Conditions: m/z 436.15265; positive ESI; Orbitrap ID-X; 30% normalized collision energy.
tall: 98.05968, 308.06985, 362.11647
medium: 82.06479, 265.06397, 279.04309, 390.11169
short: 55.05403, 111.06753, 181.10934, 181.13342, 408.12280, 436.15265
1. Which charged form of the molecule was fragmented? [M+H]+
2. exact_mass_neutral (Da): 435.1464
3. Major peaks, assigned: 390.11169 C18H20N3O5S+, 362.11647 C17H20N3O4S+, 308.06985 C13H14N3O4S+, 265.06397 C12H13N2O3S+, 98.05968 C5H8NO+
4. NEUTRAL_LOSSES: C2H6O (ethanol) to 390.11169, C3H6O2 (C3H6O2 (methyl acetate or propionic acid)) to 362.11647
5. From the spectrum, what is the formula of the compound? C20H25N3O6S
6. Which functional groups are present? ester, amide, sulfonamide, benzene ring, piperidine, pyrrolidine
7. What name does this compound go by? ETHYL 1-{[3-(PYRROLIDINE-1-CARBONYL)-1,2-BENZOXAZOL-5-YL]SULFONYL}PIPERIDINE-4-CARBOXYLATE
8. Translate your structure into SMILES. CCOC(=O)C1CCN(S(=O)(=O)c2ccc3onc(C(=O)N4CCCC4)c3c2)CC1
